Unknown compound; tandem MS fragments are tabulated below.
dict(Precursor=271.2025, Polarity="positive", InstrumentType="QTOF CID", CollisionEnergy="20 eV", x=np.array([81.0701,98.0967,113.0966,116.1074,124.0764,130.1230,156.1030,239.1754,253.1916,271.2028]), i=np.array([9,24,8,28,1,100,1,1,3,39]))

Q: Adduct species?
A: [M+H]+
Q: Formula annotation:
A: C14H26N2O3
Q: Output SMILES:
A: COC1CCCC(NC(=O)NCC2CCC(O)C2)C1
